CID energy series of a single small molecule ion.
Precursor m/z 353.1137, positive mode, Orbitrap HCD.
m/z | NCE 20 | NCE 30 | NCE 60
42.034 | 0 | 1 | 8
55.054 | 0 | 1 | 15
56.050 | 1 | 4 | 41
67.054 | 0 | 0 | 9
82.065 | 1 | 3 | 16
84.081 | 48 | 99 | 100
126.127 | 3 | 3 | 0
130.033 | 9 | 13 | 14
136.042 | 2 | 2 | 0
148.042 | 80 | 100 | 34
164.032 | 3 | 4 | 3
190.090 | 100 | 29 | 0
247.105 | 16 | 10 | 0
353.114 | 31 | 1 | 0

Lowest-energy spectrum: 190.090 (C8H16NO2S+) on top. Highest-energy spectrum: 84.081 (C5H10N+) on top.
- Adduct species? [M+H]+
- Formula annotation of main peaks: 247.105 C11H14F3N2O+; 190.090 C8H16NO2S+; 148.042 C5H10NO2S+; 130.033 C5H8NOS+; 84.081 C5H10N+; 82.065 C5H8N+; 56.050 C3H6N+; 55.054 C4H7+
- Provide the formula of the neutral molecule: C14H19F3N2O3S
- SMILES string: CC(C)S(=O)(=O)N1CCC(COc2cccc(C(F)(F)F)n2)C1
- Putative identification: 2-{[1-(propane-2-sulfonyl)pyrrolidin-3-yl]methoxy}-6-(trifluoromethyl)pyridine
